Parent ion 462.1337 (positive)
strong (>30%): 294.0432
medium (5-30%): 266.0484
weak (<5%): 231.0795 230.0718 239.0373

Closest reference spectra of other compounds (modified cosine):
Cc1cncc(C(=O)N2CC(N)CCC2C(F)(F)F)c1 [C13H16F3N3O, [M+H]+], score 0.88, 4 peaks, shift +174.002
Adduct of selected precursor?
[M+H]+
State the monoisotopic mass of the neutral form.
461.1255
MolecularFormula:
C24H20ClN5O3
Annotation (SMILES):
c1ccc(-c2ncc(-c3cncc(Cl)c3)cc2C(=O)NCc2ccc(OC)c(OC)n2)nc1
Which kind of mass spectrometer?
Orbitrap ID-X
Collision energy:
merged NCE 15/20/60
